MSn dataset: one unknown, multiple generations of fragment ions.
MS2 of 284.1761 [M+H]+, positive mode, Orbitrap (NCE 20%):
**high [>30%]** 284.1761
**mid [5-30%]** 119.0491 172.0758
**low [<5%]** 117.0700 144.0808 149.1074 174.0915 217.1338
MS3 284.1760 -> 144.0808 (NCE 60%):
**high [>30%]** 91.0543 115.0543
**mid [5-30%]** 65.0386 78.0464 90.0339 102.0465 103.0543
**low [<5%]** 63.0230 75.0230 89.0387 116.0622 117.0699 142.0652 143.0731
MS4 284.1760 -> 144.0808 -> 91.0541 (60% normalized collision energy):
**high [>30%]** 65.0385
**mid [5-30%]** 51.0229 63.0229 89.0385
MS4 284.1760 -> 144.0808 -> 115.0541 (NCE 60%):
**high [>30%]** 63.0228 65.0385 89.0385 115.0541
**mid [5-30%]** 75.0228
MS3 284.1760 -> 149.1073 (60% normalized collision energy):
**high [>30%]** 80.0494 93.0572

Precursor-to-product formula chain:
C17H22N3O+ -(C7H12N2O)-> C10H10N+ -(C3H3N)-> C7H7+
C17H22N3O+ -(C7H12N2O)-> C10H10N+ -(CH3N)-> C9H7+
C17H22N3O+ -(C8H9NO)-> C9H13N2+
Give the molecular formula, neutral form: C17H21N3O
Which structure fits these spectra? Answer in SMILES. Cc1ccc(-c2nc(CN3CC4CNCC4C3)co2)cc1
